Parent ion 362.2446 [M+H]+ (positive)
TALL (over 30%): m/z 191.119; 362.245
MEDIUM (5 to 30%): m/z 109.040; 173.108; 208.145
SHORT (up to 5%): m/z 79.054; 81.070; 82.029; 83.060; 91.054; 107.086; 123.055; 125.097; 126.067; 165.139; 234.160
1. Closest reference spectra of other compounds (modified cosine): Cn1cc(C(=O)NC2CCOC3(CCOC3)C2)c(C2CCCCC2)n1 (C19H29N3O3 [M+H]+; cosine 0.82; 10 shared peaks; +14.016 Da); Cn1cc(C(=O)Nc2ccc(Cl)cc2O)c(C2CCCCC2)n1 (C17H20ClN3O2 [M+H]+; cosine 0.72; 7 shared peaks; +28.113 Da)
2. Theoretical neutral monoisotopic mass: 361.2365
3. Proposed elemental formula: C20H31N3O3
4. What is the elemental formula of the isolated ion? C20H32N3O3+
5. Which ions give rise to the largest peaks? 208.145 C11H18N3O+; 191.119 C11H15N2O+; 173.108 C11H13N2+; 165.139 C10H17N2+; 109.040 C5H5N2O+
6. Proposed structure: Cn1cc(C(=O)NC2CCOC3(CCOCC3)C2)c(C2CCCCC2)n1
7. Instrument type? Bruker timsTOF Pro 2
8. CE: 20/40/60 eV combined
9. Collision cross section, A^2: 203.1
